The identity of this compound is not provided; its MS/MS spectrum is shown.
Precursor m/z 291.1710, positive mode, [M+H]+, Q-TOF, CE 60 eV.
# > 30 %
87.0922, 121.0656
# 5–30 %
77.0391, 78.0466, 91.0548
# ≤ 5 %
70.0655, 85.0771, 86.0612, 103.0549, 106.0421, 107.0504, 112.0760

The [M+H]+ assignment implies a neutral mass of 291.1710 - 1.0073 = 290.1637 Da.
Mass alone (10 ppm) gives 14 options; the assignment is C16H22N2O3, error +2.3 ppm, RDBE 7.
MS2 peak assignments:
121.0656 C8H9O+, loss of C8H14N2O2; methoxybenzyl
106.0421 C7H6O+, loss of C9H17N2O2
91.0548 C7H7+, loss of C9H16N2O3; benzyl/tropylium
87.0922 C4H11N2+, loss of C12H12O3
86.0612 C4H8NO+, loss of C12H15NO2
78.0466 C6H6+, loss of C10H17N2O3
77.0391 C6H5+, loss of C10H18N2O3; phenyl
Our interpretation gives 1-(4-acetylpiperazin-1-yl)-3-(4-methoxyphenyl)propan-1-one (C16H22N2O3): c1cc(OC)ccc1CCC(=O)N1CCN(C(C)=O)CC1
